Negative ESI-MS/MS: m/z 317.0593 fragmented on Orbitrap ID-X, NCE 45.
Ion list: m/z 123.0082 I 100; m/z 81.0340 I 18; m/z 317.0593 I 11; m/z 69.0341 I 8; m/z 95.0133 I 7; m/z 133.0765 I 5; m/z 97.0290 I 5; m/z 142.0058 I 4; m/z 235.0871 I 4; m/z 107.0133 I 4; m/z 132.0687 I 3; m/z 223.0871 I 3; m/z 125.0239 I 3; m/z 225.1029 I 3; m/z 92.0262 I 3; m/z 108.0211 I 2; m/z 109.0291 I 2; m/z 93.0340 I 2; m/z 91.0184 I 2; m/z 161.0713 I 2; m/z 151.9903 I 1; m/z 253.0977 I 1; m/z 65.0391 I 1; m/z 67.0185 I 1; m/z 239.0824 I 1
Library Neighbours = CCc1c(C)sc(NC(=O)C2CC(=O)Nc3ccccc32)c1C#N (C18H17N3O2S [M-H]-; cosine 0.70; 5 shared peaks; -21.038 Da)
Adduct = [M-H]-
Candidate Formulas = C14H16ClFO5 (-1.4 ppm), C15H14N2O4S (-2.7 ppm), C15H17ClF2OS (+2.8 ppm), C21H9F3 (+3.0 ppm), C15H11FN2O5 (+4.3 ppm); 38 CHNOPSFCl formulas within 5 ppm
Formula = C15H14N2O4S
Fragments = 133.0765 C8H9N2-; 132.0687 C8H8N2-; 107.0133 C6H3O2-; 81.0340 C5H5O-
Smiles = O=S(=O)(Nc1cnc2c(c1)CCC2)c1cccc2c1OCO2
